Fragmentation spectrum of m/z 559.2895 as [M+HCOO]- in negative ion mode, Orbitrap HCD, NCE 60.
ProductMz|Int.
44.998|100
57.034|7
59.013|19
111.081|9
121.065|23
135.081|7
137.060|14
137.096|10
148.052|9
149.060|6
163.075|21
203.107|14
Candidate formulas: C23H47O10P (+1.2 ppm), C23H45ClF2N4O2S (-1.3 ppm), C30H42O7 (-3.4 ppm); 86 CHNOPSFCl formulas within 5 ppm. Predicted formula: C30H42O7. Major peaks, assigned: 203.107 C13H15O2-, 163.075 C10H11O2-, 137.096 C9H13O-, 137.060 C8H9O2-, 121.065 C8H9O-. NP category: Terpenoids / Triterpenoids. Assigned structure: CC(C)(O)C=CC(=O)C(C)(O)C1C(O)CC2(C)C3CC=C4C(C=C(O)C(=O)C4(C)C)C3(C)C(=O)CC12C. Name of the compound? Cucurbitacin I.
